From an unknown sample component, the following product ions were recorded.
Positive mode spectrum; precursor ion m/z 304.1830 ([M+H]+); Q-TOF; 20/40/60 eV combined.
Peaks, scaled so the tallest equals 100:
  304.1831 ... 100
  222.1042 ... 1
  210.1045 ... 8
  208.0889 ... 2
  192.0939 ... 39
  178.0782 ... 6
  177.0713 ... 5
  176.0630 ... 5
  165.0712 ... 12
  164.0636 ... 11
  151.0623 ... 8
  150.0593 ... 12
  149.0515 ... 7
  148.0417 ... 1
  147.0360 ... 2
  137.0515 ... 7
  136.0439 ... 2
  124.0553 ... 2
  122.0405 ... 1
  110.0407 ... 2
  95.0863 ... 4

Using [M+H]+, the arithmetic 304.1830 - 1.0073 gives 303.1757 Da for M.
17 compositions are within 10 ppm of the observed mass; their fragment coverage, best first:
C17H22FN3O +3.4 ppm, 92%
C12H25N5O2S +9.3 ppm, 51%
C7H20F3N9O +4.7 ppm, 49%
C20H21N3 +7.2 ppm, 40%
C10H19F2N9 +8.5 ppm, 21%
Since C17H22FN3O explains more fragment intensity than any rival, it was chosen (+3.4 ppm, RDBE 8).
Key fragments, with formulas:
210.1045 C10H13FN3O+, loss of C7H10
192.0939 C10H11FN3+, loss of C7H12O
164.0636 C8H7FN3+, loss of C9H16O
150.0593 C8H7FN2+, loss of C9H16NO
149.0515 C8H6FN2+, loss of C9H17NO
Substructure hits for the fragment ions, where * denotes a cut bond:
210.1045 *OCCN(*)c1nc2ccc(F)cc2n1C
164.0636 *N(*)c1nc2ccc(F)cc2n1C
150.0593 *c1nc2ccc(F)cc2n1C
149.0515 *c1nc2ccc(F)cc2n1C
Correct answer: Cn1c(N2CCOCC3(CCCC3)C2)nc2ccc(F)cc21 with formula C17H22FN3O
